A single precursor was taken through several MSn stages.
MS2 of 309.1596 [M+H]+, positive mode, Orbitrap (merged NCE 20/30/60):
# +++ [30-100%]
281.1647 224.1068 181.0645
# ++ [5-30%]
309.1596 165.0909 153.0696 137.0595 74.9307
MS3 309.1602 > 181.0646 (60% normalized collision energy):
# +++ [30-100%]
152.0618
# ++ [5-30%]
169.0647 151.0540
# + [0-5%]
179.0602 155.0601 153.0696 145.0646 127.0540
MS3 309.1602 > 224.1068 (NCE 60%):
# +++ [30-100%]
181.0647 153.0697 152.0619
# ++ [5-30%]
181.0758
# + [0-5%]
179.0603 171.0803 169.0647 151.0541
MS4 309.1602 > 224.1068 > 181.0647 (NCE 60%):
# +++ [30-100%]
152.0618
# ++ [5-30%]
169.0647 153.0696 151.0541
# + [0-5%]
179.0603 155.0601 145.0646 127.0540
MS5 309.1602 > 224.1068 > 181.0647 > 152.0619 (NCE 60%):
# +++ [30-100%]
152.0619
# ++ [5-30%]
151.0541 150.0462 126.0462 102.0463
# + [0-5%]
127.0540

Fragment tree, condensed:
C19H21N2O2+ -(C6H12N2O)-> C13H9O+
C19H21N2O2+ -(C4H7NO)-> C15H14NO+ -(C2H5N)-> C13H9O+ -(CHO)-> C12H8+
Q: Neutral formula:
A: C19H20N2O2
Q: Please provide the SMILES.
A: N1(C(=O)c2ccc(-c3ccccc3)cc2)CCNC(=O)C1CC
